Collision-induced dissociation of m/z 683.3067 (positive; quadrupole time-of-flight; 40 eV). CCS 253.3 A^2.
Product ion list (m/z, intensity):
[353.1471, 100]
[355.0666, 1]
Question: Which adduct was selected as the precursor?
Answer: [2M+Na]+
Question: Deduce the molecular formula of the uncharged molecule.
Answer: C18H22N2O4
Question: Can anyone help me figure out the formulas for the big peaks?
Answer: 353.1471 C18H22N2NaO4+
